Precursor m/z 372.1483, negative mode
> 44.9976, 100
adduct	[M+HCOO]-
formula	C16H25NO4S
name	bis(2-hydroxyethyl)[(4-cyclohexylphenyl)sulfonyl]amine
smiles	O=S(=O)(c1ccc(C2CCCCC2)cc1)N(CCO)CCO
instrument	Orbitrap ID-X
collision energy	NCE 60
